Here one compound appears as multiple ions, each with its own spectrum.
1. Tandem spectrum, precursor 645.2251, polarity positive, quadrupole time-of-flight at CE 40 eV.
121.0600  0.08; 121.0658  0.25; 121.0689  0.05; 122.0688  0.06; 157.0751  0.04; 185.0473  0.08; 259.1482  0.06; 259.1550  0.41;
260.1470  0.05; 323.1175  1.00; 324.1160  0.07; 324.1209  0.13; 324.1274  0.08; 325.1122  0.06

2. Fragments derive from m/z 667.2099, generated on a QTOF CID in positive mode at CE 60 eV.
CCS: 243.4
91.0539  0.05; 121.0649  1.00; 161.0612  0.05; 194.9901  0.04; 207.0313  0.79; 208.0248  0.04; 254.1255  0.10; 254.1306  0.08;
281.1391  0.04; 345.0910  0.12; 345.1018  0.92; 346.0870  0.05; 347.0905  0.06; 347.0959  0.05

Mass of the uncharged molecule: 322.1089 from 645.2251 as [2M+H]+, 322.1103 from 667.2099 as [2M+Na]+.
formula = C14H18N4O3S
fragments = from the [2M+H]+ precursor, 323.1175 C14H19N4O3S+, 121.0658 C8H9O+
smiles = COc1cccc(CS(=O)(=O)NC2CCCn3ncnc32)c1
